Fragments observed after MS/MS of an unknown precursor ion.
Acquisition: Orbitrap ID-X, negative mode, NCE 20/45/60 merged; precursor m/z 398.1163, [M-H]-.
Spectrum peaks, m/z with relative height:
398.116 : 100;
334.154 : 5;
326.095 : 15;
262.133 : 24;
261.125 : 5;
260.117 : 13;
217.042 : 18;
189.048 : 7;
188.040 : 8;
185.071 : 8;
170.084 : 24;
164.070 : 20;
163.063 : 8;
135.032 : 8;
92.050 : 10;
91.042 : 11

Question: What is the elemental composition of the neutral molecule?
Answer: C20H21N3O4S
Question: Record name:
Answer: ETHYL 3-[2-METHYL-5-(3-METHYL-1H-PYRAZOL-5-YL)BENZENESULFONAMIDO]BENZOATE
Question: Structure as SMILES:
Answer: CCOC(=O)c1cccc(NS(=O)(=O)c2cc(-c3cc(C)[nH]n3)ccc2C)c1
